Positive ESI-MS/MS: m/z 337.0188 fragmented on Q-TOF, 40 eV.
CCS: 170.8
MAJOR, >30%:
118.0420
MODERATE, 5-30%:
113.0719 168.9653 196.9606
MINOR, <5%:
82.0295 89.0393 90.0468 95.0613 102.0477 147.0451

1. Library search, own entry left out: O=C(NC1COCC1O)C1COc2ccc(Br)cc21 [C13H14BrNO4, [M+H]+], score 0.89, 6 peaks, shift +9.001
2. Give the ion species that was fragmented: [M+H]+
3. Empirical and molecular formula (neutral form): C14H13BrN2O3
4. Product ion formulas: 196.9606 C8H6BrO+; 168.9653 C7H6Br+; 118.0420 C8H6O+; 113.0719 C5H9N2O+; 95.0613 C5H7N2+; 82.0295 C4H4NO+
5. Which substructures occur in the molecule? amide; alcohol; nitrile; benzene ring; aryl bromide
6. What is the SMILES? N#CCC1(O)CN(C(=O)C2Cc3cc(Br)ccc3O2)C1
